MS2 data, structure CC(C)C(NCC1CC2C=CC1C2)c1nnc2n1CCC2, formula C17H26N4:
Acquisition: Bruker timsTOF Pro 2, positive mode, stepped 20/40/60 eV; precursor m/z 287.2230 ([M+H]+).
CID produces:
moz <- c(77.0394, 79.0551, 82.0408, 91.0550, 107.0861, 110.0720, 112.1128, 178.1596)
intensity <- c(5, 17, 4, 3, 3, 56, 46, 100)
